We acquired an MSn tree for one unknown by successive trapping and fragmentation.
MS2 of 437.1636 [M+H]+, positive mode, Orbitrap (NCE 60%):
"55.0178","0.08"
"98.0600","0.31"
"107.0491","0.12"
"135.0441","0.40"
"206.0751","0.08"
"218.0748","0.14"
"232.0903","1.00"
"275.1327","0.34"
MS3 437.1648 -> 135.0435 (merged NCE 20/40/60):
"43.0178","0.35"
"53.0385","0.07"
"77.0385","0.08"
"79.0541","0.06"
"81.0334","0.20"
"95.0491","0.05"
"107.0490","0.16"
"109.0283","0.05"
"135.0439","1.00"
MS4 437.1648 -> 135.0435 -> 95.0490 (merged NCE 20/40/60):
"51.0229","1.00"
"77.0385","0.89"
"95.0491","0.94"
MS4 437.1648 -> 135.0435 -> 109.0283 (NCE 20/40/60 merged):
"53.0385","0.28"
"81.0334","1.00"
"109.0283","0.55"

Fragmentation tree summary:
C23H25N4O3S+ -(C15H18N4OS)-> C8H7O2+ -(C2O)-> C6H7O+
C23H25N4O3S+ -(C15H18N4OS)-> C8H7O2+ -(C2H2)-> C6H5O2+
- What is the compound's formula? C23H24N4O3S
- Structure, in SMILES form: CCc1csc(-c2ccc(N3CCN(C(=O)C4COc5ccccc5O4)CC3)nc2)n1
- Assigned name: 1-(2,3-DIHYDRO-1,4-BENZODIOXINE-2-CARBONYL)-4-[5-(4-ETHYL-1,3-THIAZOL-2-YL)PYRIDIN-2-YL]PIPERAZINE
